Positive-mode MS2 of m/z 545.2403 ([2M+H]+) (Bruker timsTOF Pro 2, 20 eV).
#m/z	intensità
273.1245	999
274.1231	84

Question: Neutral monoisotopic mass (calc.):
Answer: 272.1161
Question: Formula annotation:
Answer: C15H16N2O3
Question: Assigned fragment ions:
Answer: 273.1245 C15H17N2O3+
